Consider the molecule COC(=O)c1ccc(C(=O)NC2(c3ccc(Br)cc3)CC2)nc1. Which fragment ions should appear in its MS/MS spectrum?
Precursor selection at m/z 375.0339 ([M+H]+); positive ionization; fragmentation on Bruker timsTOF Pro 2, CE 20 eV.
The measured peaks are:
strong (>30%): 116.0620 [C9H8+] 164.0346 [C8H6NO3+] 375.0344 [C17H16BrN2O3+] 136.0394 [C7H6NO2+] 181.0609 [C8H9N2O3+] 194.9804 [C9H8Br+] 163.0500 [C8H7N2O2+]
medium (5-30%): 194.0820 347.0402 [C16H16BrN2O2+] 212.9911 357.0223 [C17H14BrN2O2+]
weak (<5%): 184.9782
Ion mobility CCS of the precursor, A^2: 187.6
